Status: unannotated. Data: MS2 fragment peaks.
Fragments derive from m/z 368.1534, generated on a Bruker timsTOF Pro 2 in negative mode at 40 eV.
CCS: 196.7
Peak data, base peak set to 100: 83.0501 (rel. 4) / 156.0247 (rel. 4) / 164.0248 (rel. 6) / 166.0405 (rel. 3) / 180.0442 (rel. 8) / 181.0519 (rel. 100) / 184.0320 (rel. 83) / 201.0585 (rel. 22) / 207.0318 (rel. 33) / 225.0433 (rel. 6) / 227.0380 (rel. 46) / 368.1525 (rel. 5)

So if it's [M-H]-, the molecule itself is 368.1534 + 1.0073 = 369.1607 Da.
Mass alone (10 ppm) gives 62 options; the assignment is C19H20FN5O2, error +1.6 ppm, RDBE 12.
Which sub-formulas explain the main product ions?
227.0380 C11H4FN4O-, loss of C8H15NO
201.0585 C10H6FN4-, loss of C9H13NO2
184.0320 C10H3FN3-, loss of C9H16N2O2
181.0519 C10H5N4-, loss of C9H14FNO2
166.0405 C10H4N3-, loss of C9H15FN2O2
164.0248 C10H2N3-, loss of C9H17FN2O2
83.0501 C5H7O-, loss of C14H12FN5O
Bond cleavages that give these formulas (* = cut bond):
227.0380 *C(=O)Nc1ccn(-c2ccc(C#N)cc2F)n1
201.0585 *Nc1ccn(-c2ccc(C#N)cc2F)n1
184.0320 *c1ccn(-c2ccc(C#N)cc2F)n1
181.0519 *Nc1ccn(-c2ccc(C#N)cc2*)n1
The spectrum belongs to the C19H20FN5O2 compound CC1(C2CC2)CN(C(=O)Nc2ccn(-c3ccc(C#N)cc3F)n2)CCO1.
Isomers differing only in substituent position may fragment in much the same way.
